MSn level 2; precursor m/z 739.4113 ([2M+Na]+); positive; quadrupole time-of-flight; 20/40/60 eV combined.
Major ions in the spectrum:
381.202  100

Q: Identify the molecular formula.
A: C18H26N6O2
Q: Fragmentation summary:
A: 381.202 C18H26N6NaO2+
